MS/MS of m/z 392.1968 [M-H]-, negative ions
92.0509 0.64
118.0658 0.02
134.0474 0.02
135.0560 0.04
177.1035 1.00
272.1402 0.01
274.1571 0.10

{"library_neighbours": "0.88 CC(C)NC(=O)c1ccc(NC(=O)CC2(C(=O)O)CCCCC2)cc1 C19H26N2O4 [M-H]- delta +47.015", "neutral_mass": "393.2052", "formula": "C23H27N3O3", "fragments": "274.1571 C15H20N3O2-; 177.1035 C10H13N2O-; 92.0509 C6H6N-", "groups": "amide, benzene ring, pyrrolidine", "smiles": "C(=O)(Nc1ccc(C(=O)NC(C)C)cc1)C1CCCN1C(=O)Cc1ccccc1", "instrument": "Bruker timsTOF Pro 2", "collision_energy": "60 eV", "ccs": "210.8"}
